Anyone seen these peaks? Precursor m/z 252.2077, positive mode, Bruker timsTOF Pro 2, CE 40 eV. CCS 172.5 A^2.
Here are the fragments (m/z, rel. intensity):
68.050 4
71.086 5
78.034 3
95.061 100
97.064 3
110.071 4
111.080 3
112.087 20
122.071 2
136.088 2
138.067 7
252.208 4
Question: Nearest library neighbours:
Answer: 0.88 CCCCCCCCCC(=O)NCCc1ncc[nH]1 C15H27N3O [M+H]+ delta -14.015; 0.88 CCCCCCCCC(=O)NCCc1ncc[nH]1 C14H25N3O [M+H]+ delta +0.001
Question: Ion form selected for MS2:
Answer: [M+H]+
Question: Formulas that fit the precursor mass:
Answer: C11H26FN3O2 (-1.9 ppm), C14H25N3O (+2.6 ppm), C7H22FN9 (+8.8 ppm)
Question: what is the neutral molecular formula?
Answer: C14H25N3O
Question: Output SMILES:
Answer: CCCCC(CC)CC(=O)Nc1c(C)n[nH]c1C
